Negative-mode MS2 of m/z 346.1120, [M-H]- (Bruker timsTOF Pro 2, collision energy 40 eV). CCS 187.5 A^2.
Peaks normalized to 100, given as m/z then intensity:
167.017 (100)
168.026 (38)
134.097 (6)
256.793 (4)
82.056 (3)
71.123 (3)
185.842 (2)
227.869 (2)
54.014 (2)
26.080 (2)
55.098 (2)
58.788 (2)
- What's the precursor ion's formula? C18H20NO4S-
- Interpreted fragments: 168.026 C8H8O2S-, 167.017 C8H7O2S-, 134.097 C9H12N-
- The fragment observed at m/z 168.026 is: C8H8O2S-
- State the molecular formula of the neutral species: C18H21NO4S
- Annotated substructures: carboxylic acid, aniline nitrogen, sulfonamide, benzene ring
- In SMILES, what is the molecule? Cc1cc(C)cc(N(C)S(=O)(=O)c2ccc(CCC(=O)O)cc2)c1
